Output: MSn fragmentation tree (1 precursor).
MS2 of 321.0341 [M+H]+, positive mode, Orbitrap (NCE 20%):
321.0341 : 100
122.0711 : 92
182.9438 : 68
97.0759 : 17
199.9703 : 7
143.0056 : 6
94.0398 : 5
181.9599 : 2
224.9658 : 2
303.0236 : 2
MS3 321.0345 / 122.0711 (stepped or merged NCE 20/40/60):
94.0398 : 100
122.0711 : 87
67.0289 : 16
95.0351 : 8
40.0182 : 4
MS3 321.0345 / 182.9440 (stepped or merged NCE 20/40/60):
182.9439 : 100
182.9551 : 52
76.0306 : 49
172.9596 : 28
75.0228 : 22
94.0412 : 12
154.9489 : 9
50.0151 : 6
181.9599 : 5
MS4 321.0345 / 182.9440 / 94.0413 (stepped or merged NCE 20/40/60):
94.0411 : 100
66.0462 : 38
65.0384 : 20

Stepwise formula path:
C13H14BrN4O+, minus C7H6BrNO gives C6H8N3+
C13H14BrN4O+, minus C6H10N4 gives C7H4BrO+
{"formula": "C13H13BrN4O", "smiles": "CCn1cc(C=NNC(=O)c2ccc(Br)cc2)cn1"}
